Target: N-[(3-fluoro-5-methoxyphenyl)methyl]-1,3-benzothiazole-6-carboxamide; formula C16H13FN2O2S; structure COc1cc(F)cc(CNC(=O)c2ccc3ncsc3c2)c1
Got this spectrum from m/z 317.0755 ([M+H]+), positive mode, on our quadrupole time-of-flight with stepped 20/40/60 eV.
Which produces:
High: 139.0558 [C8H8FO+]	162.0014	317.0755 [C16H14FN2O2S+]	109.0450 [C7H6F+] | Mid: 134.0062 [C7H4NS+]	83.0290 [C5H4F+]	96.0370 [C6H5F+]	91.0541 [C7H7+]	135.0133 [C7H5NS+] | Low: 95.0294 [C6H4F+]	164.0004	136.0206 [C7H6NS+]	124.0322 [C7H5FO+]
Collision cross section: 176.2
